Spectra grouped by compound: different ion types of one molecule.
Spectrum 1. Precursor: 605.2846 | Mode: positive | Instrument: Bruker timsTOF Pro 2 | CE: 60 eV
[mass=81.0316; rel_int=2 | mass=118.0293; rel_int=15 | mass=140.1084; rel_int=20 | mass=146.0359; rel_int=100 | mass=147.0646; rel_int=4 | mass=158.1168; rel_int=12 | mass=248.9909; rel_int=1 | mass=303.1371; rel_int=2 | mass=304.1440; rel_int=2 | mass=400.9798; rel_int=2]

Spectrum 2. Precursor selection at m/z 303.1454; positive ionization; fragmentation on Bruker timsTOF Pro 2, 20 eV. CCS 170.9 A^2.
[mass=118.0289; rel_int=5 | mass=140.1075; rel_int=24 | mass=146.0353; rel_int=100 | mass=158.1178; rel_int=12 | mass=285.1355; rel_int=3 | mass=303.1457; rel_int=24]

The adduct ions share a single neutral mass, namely 302.1387 from 605.2846 as [2M+H]+; 302.1381 from 303.1454 as [M+H]+.
Molecular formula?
C15H18N4O3
What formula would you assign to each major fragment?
from the [M+H]+ precursor, 285.1355 C15H17N4O2+; 158.1178 C8H16NO2+; 146.0353 C7H4N3O+; 140.1075 C8H14NO+
Propose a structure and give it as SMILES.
O=C(O)CCC1CCCCN1C(=O)c1ccc2[nH]nnc2c1
